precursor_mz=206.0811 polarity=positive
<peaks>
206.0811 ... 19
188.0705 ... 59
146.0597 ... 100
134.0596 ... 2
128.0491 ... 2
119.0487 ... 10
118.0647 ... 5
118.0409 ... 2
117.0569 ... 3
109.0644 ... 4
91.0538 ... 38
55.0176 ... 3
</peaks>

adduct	[M+H]+
neutral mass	205.0739
formula	C11H11NO3
fragments	188.0705 C11H10NO2+; 146.0597 C9H8NO+; 119.0487 C8H7O+; 118.0647 C8H8N+; 91.0538 C7H7+
groups	carboxylic acid; lactam; benzene ring
smiles	O=C(O)CCN1Cc2ccccc2C1=O
instrument	Orbitrap ID-X
collision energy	merged NCE 15/20/30/60
